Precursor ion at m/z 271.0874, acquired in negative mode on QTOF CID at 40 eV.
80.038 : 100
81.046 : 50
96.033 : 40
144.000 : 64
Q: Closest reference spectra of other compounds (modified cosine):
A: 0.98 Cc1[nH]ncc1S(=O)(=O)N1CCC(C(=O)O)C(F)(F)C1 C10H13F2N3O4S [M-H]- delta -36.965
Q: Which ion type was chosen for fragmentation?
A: [M-H]-
Q: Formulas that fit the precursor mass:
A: C10H16N4O3S (+1.3 ppm), C8H21N2O4PS (-4.7 ppm), C15H13FN2O2 (-5.3 ppm), C10H13FN4O4 (+9.5 ppm); 31 CHNOPSFCl formulas within 10 ppm
Q: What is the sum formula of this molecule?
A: C10H16N4O3S
Q: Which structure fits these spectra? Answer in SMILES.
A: Cc1[nH]ncc1S(=O)(=O)N(C)CC(=O)NC1CC1
Q: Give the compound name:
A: N-cyclopropyl-2-(N-methyl-5-methyl-1H-pyrazole-4-sulfonamido)acetamide
